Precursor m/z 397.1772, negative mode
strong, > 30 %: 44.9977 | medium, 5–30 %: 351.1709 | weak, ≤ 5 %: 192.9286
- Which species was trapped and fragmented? [M+HCOO]-
- Computed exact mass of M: 352.1787
- Formula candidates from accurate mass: C21H24N2O3 (+0.9 ppm), C13H25F5N2O3 (+1.3 ppm), C14H30ClN4O2P (-1.4 ppm), C19H29O4P (-3.8 ppm), C16H33ClN2S2 (+4.6 ppm); 23 CHNOPSFCl formulas within 5 ppm
- What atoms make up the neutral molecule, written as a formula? C21H24N2O3
- Molecular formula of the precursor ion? C22H25N2O5-
- Losses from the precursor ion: CH2O2 (formic acid from the adduct) to 351.1709
- What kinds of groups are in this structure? amide; lactam; methoxy; benzene ring
- Structural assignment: COc1ccc(N2CC(CNC(=O)CCc3ccccc3)CC2=O)cc1
- Instrument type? Orbitrap ID-X
- Energy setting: stepped or merged NCE 15/20/60
